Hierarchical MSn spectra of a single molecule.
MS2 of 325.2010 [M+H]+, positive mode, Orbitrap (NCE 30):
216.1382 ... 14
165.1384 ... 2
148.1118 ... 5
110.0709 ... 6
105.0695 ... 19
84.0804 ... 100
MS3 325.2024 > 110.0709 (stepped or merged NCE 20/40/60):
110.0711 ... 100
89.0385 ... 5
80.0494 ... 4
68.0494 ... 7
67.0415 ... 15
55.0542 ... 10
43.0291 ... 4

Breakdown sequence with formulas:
C19H25N4O+ -(C14H17NO)-> C5H8N3+
{"formula": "C19H24N4O", "smiles": "CC=Cc1cn(C2CN(C(=O)C(C)c3ccccc3)CC2C)nn1"}
